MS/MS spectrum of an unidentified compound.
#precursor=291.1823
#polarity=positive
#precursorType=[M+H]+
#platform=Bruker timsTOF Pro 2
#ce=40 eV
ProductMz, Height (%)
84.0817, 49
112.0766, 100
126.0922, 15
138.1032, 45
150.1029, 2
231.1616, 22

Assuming [M+H]+, subtracting the adduct gives 291.1823 - 1.0073 = 290.1750 Da for the neutral.
10 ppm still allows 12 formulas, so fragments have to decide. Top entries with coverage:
C15H22N4O2 +2.6 ppm, 100%
C13H27N2O3P -3.1 ppm, 100%
C14H27ClN2O2 -3.7 ppm, 100%
C8H19FN10O +7.9 ppm, 100%
Equal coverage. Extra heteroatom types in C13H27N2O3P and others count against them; C15H22N4O2 stands (+2.6 ppm, RDBE 7).
Assigned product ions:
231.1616 C13H19N4+, loss of C2H4O2
138.1032 C7H12N3+, loss of C8H11NO2
126.0922 C7H12NO+, loss of C8H11N3O
112.0766 C6H10NO+, loss of C9H13N3O
84.0817 C5H10N+, loss of C10H13N3O2; tetrahydropyridinium (piperidine type)
The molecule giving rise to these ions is CC(=O)N1CCCC(C(=O)Nc2cc(C3CC3)n(C)n2)C1 (C15H22N4O2).
